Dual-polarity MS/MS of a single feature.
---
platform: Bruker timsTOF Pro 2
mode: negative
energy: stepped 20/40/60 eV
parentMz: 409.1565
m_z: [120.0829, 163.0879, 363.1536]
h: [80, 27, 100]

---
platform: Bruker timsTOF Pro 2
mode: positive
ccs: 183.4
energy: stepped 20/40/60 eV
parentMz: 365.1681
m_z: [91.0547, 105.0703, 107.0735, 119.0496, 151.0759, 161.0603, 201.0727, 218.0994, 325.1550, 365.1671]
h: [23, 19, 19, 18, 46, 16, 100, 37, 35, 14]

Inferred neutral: 364.1583 from 409.1565 as [M+HCOO]-; 364.1608 from 365.1681 as [M+H]+
{"formula": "C19H22F2N2O3", "fragments": "from the [M+HCOO]- precursor, 363.1536 C19H21F2N2O3-; 163.0879 C9H11N2O-", "smiles": "COc1cc(CCNC(=O)Nc2ccc(C)cc2C)ccc1OC(F)F"}
